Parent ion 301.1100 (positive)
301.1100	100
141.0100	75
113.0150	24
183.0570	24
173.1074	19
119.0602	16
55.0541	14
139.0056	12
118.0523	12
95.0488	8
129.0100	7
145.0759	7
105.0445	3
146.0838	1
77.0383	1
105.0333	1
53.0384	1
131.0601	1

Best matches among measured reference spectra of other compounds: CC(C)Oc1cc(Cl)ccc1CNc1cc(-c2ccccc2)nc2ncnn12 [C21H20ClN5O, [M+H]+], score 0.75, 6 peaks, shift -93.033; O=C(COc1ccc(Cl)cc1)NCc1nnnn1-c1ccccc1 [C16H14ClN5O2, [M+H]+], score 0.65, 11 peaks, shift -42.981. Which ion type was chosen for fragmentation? [M+H]+. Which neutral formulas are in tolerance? C17H17ClN2O (-0.7 ppm), C9H21ClN4O3S (+1.4 ppm), C15H13FN4O2 (+1.6 ppm); 18 CHNOPSFCl formulas within 5 ppm. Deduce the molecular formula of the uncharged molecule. C17H17ClN2O. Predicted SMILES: Clc1ccc(OCCCCn2cnc3ccccc32)cc1. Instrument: Orbitrap ID-X. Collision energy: stepped or merged NCE 20/45/60.
